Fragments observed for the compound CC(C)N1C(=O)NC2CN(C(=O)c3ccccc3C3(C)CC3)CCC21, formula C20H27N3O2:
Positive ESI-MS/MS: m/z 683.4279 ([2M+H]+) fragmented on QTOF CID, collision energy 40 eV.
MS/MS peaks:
131.0859 0.03;
159.0807 0.07;
184.1447 0.12;
342.2183 1.00
Collision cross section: 256.3
